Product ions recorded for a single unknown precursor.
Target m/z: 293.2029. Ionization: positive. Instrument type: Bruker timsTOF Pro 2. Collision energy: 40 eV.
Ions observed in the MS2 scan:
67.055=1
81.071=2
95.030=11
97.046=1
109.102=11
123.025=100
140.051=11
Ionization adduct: [M+H]+. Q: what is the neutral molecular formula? C17H25FN2O. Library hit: N-{[1-(dimethylamino)cycloheptyl]methyl}-4-fluorobenzamide. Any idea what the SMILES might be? CN(C)C1(CNC(=O)c2ccc(F)cc2)CCCCCC1.
